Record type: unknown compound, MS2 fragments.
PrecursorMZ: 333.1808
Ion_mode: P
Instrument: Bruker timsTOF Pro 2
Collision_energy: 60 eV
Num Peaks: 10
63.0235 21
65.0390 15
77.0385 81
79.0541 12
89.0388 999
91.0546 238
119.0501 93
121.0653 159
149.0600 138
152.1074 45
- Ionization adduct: [M+H]+
- Top-ranked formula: C18H24N2O4
- Report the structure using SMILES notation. CNC(=O)C12CCOCC1CN(C(=O)c1cccc(COC)c1)C2
